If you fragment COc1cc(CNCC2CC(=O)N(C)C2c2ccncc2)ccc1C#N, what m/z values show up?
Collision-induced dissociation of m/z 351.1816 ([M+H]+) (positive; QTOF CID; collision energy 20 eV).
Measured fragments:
Large [above 30% of base peak]: [189.1027 / 351.1819]
Medium [5-30%]: [146.0605 / 177.1026]
Small [below 5%]: [80.0500 / 122.0840 / 130.0655 / 175.0874 / 320.1398]
CCS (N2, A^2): 181.8
